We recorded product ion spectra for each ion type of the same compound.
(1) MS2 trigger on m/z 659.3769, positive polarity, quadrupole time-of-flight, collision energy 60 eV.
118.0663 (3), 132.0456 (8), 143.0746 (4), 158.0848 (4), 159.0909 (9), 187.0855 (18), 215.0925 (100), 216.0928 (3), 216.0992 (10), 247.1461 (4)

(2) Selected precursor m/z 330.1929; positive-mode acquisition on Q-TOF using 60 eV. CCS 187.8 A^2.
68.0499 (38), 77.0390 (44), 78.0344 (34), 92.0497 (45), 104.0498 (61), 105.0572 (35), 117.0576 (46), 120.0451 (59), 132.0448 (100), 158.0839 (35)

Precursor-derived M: 329.1848 from 659.3769 as [2M+H]+, 329.1856 from 330.1929 as [M+H]+.
What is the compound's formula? C17H23N5O2. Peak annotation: from the [M+H]+ precursor, 132.0448 C8H6NO+; 120.0451 C7H6NO+; 117.0576 C8H7N+; 104.0498 C7H6N+; 92.0497 C6H6N+. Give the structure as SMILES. c1cc(NCc2cnnn2C)ccc1C(=O)N1CC(C)OC(C)C1.
